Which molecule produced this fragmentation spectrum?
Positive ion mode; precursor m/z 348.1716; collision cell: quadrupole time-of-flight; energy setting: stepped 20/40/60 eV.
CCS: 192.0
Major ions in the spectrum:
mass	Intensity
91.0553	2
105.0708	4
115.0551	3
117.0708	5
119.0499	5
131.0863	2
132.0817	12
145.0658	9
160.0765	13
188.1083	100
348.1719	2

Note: [M+H]+ assumed; M = 348.1716 - 1.0073 = 347.1643 Da.
Filtering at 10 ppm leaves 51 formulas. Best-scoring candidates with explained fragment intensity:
C18H22FN3O3 -0.6 ppm, 100%
C19H26NO3P -2.0 ppm, 100%
C20H26ClNO2 -2.5 ppm, 100%
C21H21N3O2 +2.7 ppm, 100%
Equal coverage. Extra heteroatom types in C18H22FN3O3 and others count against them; C21H21N3O2 stands (+2.7 ppm, RDBE 13).
With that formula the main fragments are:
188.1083 C12H14NO+, loss of C9H8N2O
160.0765 C10H10NO+, loss of C11H12N2O
145.0658 C10H9O+, loss of C11H13N3O
132.0817 C9H10N+, loss of C12H12N2O2
119.0499 C8H7O+, loss of C13H15N3O
117.0708 C9H9+, loss of C12H13N3O2
105.0708 C8H9+, loss of C13H13N3O2
Bond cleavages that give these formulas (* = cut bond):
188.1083 *CN1CCC2(C1)OCc1ccccc12
119.0499 *C1(*)OCc2ccccc21
Best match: 1'-{[3-(4-methylphenyl)-1,2,4-oxadiazol-5-yl]methyl}-3H-spiro[2-benzofuran-1,3'-pyrrolidine] (C21H21N3O2), SMILES Cc1ccc(-c2noc(CN3CCC4(C3)OCc3ccccc34)n2)cc1
